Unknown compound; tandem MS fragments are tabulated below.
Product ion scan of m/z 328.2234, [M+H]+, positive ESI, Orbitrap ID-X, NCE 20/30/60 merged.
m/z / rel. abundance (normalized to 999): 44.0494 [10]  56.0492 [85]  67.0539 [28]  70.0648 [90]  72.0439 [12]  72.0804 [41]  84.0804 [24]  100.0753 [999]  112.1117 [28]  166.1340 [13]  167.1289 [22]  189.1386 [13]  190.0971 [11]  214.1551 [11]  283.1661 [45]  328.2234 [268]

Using [M+H]+, the arithmetic 328.2234 - 1.0073 gives 327.2161 Da for M.
At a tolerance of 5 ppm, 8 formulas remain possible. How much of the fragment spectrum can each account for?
C16H29N3O4 +1.0 ppm, 94%
C9H29N9O2S -1.1 ppm, 94%
C14H31F2N3OS +1.6 ppm, 91%
C10H30N7O3P +4.1 ppm, 91%
Equal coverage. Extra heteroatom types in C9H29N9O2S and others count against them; C16H29N3O4 stands (+1.0 ppm, RDBE 4).
The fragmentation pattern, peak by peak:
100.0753 C5H10NO+, loss of C11H20N2O3; methylene-morpholinium
72.0804 C4H10N+, loss of C12H20N2O4
70.0648 C4H8N+, loss of C12H22N2O4
56.0492 C3H6N+, loss of C13H24N2O4
Give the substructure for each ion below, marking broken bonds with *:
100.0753 *CN1CCOCC1
What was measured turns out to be CC(C)CC(C(=O)O)N1CCN(C(=O)CN2CCOCC2)CC1, i.e. C16H29N3O4.
